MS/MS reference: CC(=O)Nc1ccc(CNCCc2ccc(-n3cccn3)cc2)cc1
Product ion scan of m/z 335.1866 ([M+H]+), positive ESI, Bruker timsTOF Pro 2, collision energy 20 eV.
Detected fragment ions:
335.1873 79 C20H23N4O+
317.1759 14 C20H21N4+
293.1764 6 C18H21N4+
200.1182 4 C12H14N3+
188.1181 4 C11H14N3+
171.0919 3 C11H11N2+
148.0761 100 C9H10NO+
106.0654 73 C7H8N+
Ion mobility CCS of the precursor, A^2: 173.1
